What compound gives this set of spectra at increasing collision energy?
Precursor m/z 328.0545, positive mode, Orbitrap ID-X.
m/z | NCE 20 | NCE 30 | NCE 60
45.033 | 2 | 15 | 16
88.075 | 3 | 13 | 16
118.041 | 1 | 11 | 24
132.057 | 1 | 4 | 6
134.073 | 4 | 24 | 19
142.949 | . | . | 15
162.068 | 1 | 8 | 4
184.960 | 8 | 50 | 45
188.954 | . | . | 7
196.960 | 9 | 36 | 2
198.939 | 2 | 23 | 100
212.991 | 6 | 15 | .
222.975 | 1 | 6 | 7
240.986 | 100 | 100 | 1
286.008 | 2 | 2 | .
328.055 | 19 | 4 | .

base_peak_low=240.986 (C10H10BrO2+); base_peak_high=198.939 (C7H4BrO2+)
{"adduct": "[M+H]+", "fragments": "240.986 C10H10BrO2+, 212.991 C9H10BrO+, 198.939 C7H4BrO2+, 196.960 C8H6BrO+, 184.960 C7H6BrO+, 142.949 C5H4Br+, 134.073 C9H10O+, 88.075 C4H10NO+", "formula": "C14H18BrNO3", "name": "(5-bromo-2-propoxyphenyl)(morpholin-4-yl)methanone", "smiles": "CCCOc1ccc(Br)cc1C(=O)N1CCOCC1"}
